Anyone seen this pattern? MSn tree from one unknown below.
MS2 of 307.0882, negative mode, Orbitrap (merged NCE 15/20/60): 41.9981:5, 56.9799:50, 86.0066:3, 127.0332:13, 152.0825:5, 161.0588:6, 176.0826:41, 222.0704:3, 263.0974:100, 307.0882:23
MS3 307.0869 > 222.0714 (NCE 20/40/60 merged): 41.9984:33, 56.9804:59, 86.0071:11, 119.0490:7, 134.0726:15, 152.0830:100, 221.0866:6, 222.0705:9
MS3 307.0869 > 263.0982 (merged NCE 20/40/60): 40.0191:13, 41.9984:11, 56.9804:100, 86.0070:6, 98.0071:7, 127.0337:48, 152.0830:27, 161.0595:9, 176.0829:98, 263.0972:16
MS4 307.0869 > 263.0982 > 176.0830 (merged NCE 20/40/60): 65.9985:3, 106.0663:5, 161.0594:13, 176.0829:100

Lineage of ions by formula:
C13H15N4O3S- -(CO2)-> C12H15N4OS-
State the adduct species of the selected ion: [M-H]-. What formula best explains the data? C13H16N4O3S. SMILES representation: Cc1nn(C)c(C)c1C(=O)NCCc1nc(C(=O)O)cs1.
